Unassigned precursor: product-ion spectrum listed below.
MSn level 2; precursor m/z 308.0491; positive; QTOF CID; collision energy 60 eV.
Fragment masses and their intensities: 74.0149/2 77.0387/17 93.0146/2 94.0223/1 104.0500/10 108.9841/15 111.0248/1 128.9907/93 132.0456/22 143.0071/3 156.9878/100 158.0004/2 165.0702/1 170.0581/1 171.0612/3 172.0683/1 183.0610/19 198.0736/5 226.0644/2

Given [M+H]+, one obtains M = 308.0491 - 1.0073 = 307.0418 Da.
Of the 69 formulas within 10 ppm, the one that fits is C15H11ClFNO3 (+2.2 ppm, RDBE 10).
Product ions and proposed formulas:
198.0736 C13H9FN+, loss of C2H3ClO3
156.9878 C7H3ClFO+, loss of C8H9NO2
128.9907 C6H3ClF+, loss of C9H9NO3
108.9841 C6H2Cl+, loss of C9H10FNO3
104.0500 C7H6N+, loss of C8H6ClFO3
77.0387 C6H5+, loss of C9H7ClFNO3; phenyl
Substructure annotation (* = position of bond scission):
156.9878 *C(=O)c1ccc(F)cc1Cl
128.9907 *c1ccc(F)cc1Cl
108.9841 *c1ccc(*)c(Cl)c1
104.0500 *Cc1cccc(N*)c1
Verdict: O=C(O)Cc1cccc(NC(=O)c2ccc(F)cc2Cl)c1 (formula C15H11ClFNO3).
